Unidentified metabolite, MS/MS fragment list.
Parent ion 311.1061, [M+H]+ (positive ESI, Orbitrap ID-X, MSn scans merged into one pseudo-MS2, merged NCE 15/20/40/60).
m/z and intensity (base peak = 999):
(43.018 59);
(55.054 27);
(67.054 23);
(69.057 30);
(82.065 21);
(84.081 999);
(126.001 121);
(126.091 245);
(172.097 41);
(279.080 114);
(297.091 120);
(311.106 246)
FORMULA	C14H18N2O4S
SMILES	COC(=O)c1csc(NC(=O)C2(C)CCN(C(C)=O)C2)c1
